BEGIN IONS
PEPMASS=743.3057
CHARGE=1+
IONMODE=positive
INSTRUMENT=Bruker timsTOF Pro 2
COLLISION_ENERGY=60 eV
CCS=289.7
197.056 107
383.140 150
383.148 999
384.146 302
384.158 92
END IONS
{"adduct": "[2M+Na]+", "formula": "C21H20N4O2", "fragments": "383.148 C21H20N4NaO2+"}
